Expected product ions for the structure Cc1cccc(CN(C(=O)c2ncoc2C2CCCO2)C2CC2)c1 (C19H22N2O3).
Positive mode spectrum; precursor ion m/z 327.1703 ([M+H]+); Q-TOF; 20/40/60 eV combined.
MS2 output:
77.0387:10 79.0543:10 103.0545:7 105.0703:100 164.0349:2 166.0508:3 200.0716:4 221.0931:3 244.1338:2 257.1292:4 327.1710:5
